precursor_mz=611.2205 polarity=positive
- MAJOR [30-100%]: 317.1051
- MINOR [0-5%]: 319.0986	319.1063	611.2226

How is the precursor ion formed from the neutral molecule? [2M+Na]+. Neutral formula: C13H18N4O2S. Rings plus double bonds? 7. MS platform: Bruker timsTOF Pro 2. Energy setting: 20 eV. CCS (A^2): 251.5.
